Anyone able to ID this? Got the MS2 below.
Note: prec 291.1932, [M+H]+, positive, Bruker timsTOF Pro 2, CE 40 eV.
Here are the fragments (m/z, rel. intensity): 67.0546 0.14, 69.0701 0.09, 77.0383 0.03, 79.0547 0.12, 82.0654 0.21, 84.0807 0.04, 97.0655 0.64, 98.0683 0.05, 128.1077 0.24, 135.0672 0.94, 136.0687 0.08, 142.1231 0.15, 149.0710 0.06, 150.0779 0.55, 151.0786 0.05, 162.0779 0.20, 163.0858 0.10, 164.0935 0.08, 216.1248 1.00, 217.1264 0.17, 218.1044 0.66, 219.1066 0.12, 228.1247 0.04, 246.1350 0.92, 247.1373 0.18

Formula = C14H22N6O
Groups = tertiary amine, aniline nitrogen
Smiles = Cc1nnc2ccc(NCC3(N(C)C)CCOCC3)nn12
